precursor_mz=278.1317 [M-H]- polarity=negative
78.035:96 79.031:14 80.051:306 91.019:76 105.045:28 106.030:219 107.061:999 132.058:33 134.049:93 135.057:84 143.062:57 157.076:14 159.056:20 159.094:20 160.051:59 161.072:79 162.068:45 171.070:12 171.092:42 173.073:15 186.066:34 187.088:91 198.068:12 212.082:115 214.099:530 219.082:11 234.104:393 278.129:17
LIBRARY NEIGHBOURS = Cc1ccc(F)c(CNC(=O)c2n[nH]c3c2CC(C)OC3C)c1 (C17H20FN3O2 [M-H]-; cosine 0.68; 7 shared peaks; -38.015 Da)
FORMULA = C14H18FN3O2
PRECURSOR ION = C14H17FN3O2-
SMILES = C1C=C(F)CN(C(=O)c2n[nH]c3c2CC(C)OC3C)C1
INSTRUMENT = Bruker timsTOF Pro 2
COLLISION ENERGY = 40 eV
CCS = 167.4
